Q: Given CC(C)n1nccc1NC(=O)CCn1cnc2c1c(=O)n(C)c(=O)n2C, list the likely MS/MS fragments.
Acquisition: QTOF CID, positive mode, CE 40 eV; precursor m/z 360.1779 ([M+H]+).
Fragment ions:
```
181.073: 1.00 C7H9N4O2+
193.072: 0.87 C8H9N4O2+
178.061: 0.83 C8H8N3O2+
235.083: 0.68 C10H11N4O3+
138.066: 0.40 C6H8N3O+
120.056: 0.38 C6H6N3+
84.056: 0.20 C3H6N3+
123.056: 0.18 C6H7N2O+
207.052: 0.08
110.035: 0.05 C4H4N3O+
124.052: 0.03 C5H6N3O+
108.056: 0.03 C5H6N3+
136.050: 0.03 C6H6N3O+
207.089: 0.03 C9H11N4O2+
150.066: 0.03 C7H8N3O+
96.056: 0.02 C4H6N3+
```
CCS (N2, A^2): 185.1
